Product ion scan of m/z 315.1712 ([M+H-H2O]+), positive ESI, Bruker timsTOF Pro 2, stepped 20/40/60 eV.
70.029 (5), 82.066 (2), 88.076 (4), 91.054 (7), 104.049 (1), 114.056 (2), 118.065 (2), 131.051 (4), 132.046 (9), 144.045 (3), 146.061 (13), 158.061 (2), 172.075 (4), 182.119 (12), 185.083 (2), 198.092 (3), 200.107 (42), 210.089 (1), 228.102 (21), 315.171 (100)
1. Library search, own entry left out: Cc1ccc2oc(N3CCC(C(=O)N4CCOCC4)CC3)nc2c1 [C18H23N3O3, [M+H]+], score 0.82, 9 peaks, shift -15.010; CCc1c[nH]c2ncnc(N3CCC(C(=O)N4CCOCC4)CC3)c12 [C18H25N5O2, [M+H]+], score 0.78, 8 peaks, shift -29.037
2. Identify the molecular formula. C18H24N2O4
3. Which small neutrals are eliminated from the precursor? C4H9NO (morpholine) to 228.102
4. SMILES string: O=C(Cc1ccccc1O)N1CCC(C(=O)N2CCOCC2)CC1
